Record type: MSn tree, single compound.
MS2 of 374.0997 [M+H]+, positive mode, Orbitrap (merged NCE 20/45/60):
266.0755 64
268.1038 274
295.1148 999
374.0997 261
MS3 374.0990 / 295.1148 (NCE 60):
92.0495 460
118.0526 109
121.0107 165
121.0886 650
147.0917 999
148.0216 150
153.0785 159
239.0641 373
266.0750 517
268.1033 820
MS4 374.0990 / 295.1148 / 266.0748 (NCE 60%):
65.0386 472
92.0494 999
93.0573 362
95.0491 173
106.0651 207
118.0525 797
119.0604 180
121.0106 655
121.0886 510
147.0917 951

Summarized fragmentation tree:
C18H20N3O2S2+, minus CH3O2S gives C17H17N3S+, minus C2H5 gives C15H12N3S+
formula	C18H19N3O2S2
smiles	CCCc1cc(-c2nc(-c3ccc(NS(C)(=O)=O)cc3)cs2)ccn1
